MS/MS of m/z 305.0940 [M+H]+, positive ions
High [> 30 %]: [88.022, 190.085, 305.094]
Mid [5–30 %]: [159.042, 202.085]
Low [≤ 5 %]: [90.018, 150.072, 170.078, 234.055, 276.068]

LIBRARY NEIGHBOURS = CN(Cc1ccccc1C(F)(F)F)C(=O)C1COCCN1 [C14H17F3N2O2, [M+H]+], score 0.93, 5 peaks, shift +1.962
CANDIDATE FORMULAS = C13H15F3N2OS (+3.3 ppm), C10H19F2O6P (-6.6 ppm), C16H14F2N2S (+7.1 ppm); 61 CHNOPSFCl formulas within 10 ppm
FORMULA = C13H15F3N2OS
FRAGMENTS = 202.085 C10H11F3N+; 190.085 C9H11F3N+; 88.022 C3H6NS+
RDBE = 6
SMILES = S1CNC(C(=O)N(C)Cc2ccccc2C(F)(F)F)C1
INSTRUMENT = Bruker timsTOF Pro 2
COLLISION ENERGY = 20 eV
CCS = 163.0
